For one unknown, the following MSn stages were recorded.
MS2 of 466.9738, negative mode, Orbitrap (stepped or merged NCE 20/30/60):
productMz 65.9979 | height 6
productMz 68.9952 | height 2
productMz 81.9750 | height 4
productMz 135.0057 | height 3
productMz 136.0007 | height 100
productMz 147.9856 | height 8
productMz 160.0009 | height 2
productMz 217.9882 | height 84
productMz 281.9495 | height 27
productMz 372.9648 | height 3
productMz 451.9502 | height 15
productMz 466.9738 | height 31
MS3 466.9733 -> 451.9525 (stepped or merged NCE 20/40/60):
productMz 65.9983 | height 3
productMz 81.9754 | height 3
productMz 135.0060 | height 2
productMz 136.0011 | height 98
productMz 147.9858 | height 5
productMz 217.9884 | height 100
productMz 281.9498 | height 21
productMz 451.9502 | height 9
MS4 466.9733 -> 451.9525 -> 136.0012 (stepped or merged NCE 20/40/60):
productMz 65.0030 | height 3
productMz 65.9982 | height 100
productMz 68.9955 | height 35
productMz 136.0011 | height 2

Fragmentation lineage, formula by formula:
C16H11ClF3N2O5S2- -(CH3)-> C15H8ClF3N2O5S2- -(C11H7ClNO4S2)-> C4HF3NO-
{"adduct": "[M-H]-", "formula": "C16H12ClF3N2O5S2", "smiles": "COc1cc(Cl)c(NS(=O)(=O)c2cc(-c3cc(C(F)(F)F)on3)cs2)c(OC)c1"}
